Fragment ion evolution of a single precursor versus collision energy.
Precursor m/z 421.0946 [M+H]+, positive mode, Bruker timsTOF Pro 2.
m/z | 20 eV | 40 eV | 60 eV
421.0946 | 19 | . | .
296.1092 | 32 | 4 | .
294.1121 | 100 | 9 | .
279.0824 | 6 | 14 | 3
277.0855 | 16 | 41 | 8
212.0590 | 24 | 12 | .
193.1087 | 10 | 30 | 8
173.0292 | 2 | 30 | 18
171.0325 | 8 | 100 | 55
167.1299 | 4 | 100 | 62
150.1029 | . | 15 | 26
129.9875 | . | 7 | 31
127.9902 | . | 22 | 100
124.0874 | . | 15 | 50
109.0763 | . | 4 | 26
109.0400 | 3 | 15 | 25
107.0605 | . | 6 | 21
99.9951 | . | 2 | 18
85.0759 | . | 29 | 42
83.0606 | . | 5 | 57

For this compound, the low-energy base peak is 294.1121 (C13H17ClN5O+) and the high-energy base peak is 127.9902 (C5H3ClNO+).
What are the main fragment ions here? 294.1121 C13H17ClN5O+; 277.0855 C13H14ClN4O+; 212.0590 C9H11ClN3O+; 193.1087 C9H13N4O+; 171.0325 C7H8ClN2O+; 167.1299 C8H15N4+; 150.1029 C8H12N3+; 127.9902 C5H3ClNO+
Empirical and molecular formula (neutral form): C18H18Cl2N6O2
Translate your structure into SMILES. Cn1cc(C2CN(C(=O)c3cc(Cl)c[nH]3)CCN2C(=O)c2cc(Cl)c[nH]2)cn1
